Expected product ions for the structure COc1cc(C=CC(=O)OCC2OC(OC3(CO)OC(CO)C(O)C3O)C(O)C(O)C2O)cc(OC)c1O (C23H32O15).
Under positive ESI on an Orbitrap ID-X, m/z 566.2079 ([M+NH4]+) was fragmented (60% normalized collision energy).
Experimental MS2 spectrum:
0-5%: [69.033 [C4H5O+],81.033 [C5H5O+],85.028 [C4H5O2+],127.039 [C6H7O3+],179.071 [C10H11O3+]]
5-30%: [91.054 [C7H7+]]
30-100%: [119.049 [C8H7O+],147.044 [C9H7O2+],175.039 [C10H7O3+],207.065 [C11H11O4+]]
